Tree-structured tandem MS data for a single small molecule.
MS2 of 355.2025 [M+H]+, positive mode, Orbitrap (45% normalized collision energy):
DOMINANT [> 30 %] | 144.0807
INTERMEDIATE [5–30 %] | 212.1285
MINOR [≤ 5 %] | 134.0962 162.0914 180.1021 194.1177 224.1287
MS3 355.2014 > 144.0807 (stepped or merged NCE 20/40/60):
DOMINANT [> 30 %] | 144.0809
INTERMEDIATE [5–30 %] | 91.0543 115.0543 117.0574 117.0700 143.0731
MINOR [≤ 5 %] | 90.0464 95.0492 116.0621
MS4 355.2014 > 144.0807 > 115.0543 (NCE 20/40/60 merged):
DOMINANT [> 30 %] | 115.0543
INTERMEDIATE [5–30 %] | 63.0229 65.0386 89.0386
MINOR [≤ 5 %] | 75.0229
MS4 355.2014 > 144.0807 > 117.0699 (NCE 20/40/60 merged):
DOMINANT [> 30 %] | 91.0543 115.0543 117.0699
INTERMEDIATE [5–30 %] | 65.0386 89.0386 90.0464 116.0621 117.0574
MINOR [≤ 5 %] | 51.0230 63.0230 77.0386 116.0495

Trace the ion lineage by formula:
C21H27N2O3+ -(C11H17NO3)-> C10H10N+ -(CH3N)-> C9H7+
C21H27N2O3+ -(C11H17NO3)-> C10H10N+ -(CHN)-> C9H9+
Question: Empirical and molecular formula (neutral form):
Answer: C21H26N2O3
Question: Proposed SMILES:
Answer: COC(=O)C1C(O)CCC2CN3CCc4c([nH]c5ccccc45)C3CC21
